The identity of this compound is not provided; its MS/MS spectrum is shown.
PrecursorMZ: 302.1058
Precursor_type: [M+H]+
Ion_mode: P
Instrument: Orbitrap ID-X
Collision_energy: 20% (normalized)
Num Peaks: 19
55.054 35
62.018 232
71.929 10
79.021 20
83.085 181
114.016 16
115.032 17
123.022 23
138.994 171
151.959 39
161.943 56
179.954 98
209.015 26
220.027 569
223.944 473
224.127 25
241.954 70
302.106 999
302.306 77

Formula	C16H16ClN3O
Groups	nitrile, benzene ring, aryl chloride
Smiles	c1(C#N)nc(-c2ccccc2Cl)oc1NC1CCCCC1
Name	2-(2-chlorophenyl)-5-(cyclohexylamino)-1,3-oxazole-4-carbonitrile
